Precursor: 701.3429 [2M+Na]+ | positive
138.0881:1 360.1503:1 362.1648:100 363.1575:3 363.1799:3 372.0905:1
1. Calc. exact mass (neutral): 339.1758
2. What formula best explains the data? C17H23F2N3O2
3. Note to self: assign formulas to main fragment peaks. 362.1648 C17H23F2N3NaO2+
4. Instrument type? Bruker timsTOF Pro 2
5. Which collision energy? stepped 20/40/60 eV
6. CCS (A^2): 260.5
